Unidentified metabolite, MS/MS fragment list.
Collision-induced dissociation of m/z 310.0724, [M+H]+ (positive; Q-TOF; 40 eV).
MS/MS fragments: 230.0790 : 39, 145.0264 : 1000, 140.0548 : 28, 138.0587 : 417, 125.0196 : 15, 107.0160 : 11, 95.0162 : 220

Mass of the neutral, [M+H]+ basis: 310.0724 - 1.0073 = 309.0651 Da
Against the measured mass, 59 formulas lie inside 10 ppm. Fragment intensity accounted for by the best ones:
C10H8F5N5O +0.7 ppm, 100%
C12H14F3NO3S +1.5 ppm, 100%
C10H11N7O3S +2.3 ppm, 100%
C10H11F4N5S -6.5 ppm, 100%
C9H15N3O7S +6.6 ppm, 100%
While C12H14F3NO3S and C10H8F5N5O explain an equal share of the peaks, the assignment goes to C12H14F3NO3S (+1.5 ppm, RDBE 5).
Breaking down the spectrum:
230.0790 C11H11F3NO+, loss of CH4O2S
145.0264 C7H4F3+, loss of C5H11NO3S
138.0587 C4H12NO2S+, loss of C8H3F3O
95.0162 C2H7O2S+, loss of C10H8F3NO
Structure: O=S(C)(=O)CCN(C)C(=O)Cc1cc(F)c(F)cc1F (C12H14F3NO3S).
